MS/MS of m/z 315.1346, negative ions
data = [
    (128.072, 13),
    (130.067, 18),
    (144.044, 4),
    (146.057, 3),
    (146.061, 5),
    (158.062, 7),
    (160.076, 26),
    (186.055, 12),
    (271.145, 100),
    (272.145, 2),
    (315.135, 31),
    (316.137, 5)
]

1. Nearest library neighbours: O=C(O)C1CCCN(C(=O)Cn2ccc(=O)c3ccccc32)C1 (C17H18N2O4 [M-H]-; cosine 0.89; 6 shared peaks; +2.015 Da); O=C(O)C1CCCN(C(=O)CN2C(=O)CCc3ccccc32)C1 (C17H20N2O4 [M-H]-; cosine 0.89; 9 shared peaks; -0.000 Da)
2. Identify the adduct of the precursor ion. [M-H]-
3. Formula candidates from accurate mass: C17H20N2O4 (-1.4 ppm), C11H22F2N2O6 (-8.6 ppm), C9H25ClN6O2S (-9.3 ppm); 46 CHNOPSFCl formulas within 10 ppm
4. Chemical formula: C17H20N2O4
5. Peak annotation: 271.145 C16H19N2O2-; 186.055 C11H8NO2-; 160.076 C10H10NO-; 130.067 C9H8N-; 128.072 C6H10NO2-
6. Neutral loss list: CO2 (carbon dioxide) to 271.145
7. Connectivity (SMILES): O=C(O)CC1CCCN1C(=O)CN1C(=O)CCc2ccccc21
8. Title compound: 2-{1-[2-(2-oxo-1,2,3,4-tetrahydroquinolin-1-yl)acetyl]pyrrolidin-2-yl}acetic acid
9. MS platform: Bruker timsTOF Pro 2
10. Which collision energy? 20/40/60 eV combined
11. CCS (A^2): 178.2
